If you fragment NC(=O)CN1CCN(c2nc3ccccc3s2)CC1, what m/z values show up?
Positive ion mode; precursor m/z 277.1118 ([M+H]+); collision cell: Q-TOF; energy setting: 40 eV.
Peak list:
large [above 30% of base peak]: 177.049
medium [5-30%]: 80.050,82.066,109.011,136.022,150.037,151.034,203.064
